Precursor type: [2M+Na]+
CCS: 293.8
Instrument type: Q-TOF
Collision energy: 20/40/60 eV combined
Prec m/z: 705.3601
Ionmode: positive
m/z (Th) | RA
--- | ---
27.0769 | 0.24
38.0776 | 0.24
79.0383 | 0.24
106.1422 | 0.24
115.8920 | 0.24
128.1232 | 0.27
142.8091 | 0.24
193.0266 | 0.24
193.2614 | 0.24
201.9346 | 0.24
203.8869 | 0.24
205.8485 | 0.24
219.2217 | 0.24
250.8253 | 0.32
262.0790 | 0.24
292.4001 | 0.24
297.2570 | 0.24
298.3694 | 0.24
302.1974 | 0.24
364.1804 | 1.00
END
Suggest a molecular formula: C18H23N5O2. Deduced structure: CC(C)C1C(=O)NCCN1C(=O)Nc1ccn(Cc2ccccc2)n1. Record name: N-(1-benzyl-1H-pyrazol-3-yl)-3-oxo-2-(propan-2-yl)piperazine-1-carboxamide.
